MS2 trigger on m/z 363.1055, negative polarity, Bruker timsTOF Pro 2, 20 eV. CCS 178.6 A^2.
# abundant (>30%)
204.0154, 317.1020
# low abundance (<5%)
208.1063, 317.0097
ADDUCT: [M+HCOO]-
CANDIDATE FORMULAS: C13H22N2O3S2 (+0.4 ppm), C18H16F2O3 (+1.7 ppm), C10H23FN2O4S2 (-3.2 ppm), C16H15F5O (+9.4 ppm); 63 CHNOPSFCl formulas within 10 ppm
FORMULA: C13H22N2O3S2
FRAGMENTS: 317.1020 C13H21N2O3S2-; 204.0154 C7H10NO2S2-
SMILES: CN(C)S(=O)(=O)c1ccc(CCNC(=O)C(C)(C)C)s1
NAME: N-{2-[5-(dimethylsulfamoyl)thiophen-2-yl]ethyl}-2,2-dimethylpropanamide
